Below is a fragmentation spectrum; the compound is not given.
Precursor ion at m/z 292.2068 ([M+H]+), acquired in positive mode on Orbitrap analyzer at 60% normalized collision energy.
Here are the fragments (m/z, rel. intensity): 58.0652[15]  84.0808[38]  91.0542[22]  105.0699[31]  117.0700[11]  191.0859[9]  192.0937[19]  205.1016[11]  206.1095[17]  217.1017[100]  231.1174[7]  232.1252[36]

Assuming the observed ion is [M+H]+, M is 292.2068 - 1.0073 = 291.1995 Da.
Of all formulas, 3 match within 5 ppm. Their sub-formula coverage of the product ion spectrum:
C18H26FNO -1.1 ppm, 37%
C21H25N +2.8 ppm, 66%
C11H23F2N7 +4.2 ppm, 34%
With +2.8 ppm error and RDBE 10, C21H25N fits the fragments better than the alternatives.
Identify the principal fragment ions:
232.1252 C18H16+, loss of C3H10N
217.1017 C17H13+, loss of C4H13N
206.1095 C16H14+, loss of C5H12N
192.0937 C15H12+, loss of C6H14N
105.0699 C8H9+, loss of C13H17N
84.0808 C5H10N+, loss of C16H16
58.0652 C3H8N+, loss of C18H18; dimethyliminium
Substructure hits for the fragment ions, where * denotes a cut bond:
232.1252 *CC=C1c2ccccc2C(C)(C)c2ccccc21
217.1017 *C=C1c2ccccc2C(C)(C)c2ccccc21
192.0937 *c1ccccc1C(C)(C)c1ccccc1*
58.0652 *CN(C)C
Assigned: Melitracen / C21H25N / CN(C)CCC=C1c2ccccc2C(C)(C)c2ccccc21
Compound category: Anthracenes
